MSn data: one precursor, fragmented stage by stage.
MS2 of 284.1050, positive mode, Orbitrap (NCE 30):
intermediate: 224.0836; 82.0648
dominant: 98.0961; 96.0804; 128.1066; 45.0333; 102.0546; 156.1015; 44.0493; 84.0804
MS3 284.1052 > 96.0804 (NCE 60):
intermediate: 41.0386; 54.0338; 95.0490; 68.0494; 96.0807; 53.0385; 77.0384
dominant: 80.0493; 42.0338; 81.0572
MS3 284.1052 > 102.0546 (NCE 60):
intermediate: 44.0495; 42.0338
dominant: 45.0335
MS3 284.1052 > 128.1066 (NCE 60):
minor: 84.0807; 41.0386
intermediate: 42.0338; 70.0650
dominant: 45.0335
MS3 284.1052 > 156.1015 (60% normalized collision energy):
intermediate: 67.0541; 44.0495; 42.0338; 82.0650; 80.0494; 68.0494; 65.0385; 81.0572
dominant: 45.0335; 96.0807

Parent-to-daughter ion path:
C14H19ClNO3+ -(C8H9ClO3)-> C6H10N+
C14H19ClNO3+ -(C10H11ClO)-> C4H8NO2+
C14H19ClNO3+ -(C7H5ClO2)-> C7H14NO+
C14H19ClNO3+ -(C6H5ClO)-> C8H14NO2+
1. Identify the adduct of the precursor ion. [M+H]+
2. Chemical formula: C14H18ClNO3
3. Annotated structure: COCC(=O)N1CCC(Oc2ccccc2Cl)CC1
